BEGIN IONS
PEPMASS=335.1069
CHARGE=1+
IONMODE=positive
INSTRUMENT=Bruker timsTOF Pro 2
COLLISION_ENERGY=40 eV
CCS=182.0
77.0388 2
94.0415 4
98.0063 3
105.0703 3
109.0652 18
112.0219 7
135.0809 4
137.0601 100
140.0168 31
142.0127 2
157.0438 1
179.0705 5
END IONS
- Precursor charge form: [M+H]+
- Proposed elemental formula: C16H18N2O4S
- Structural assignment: COc1ccc(C(CC(=O)O)NC(=O)CCc2nccs2)cc1
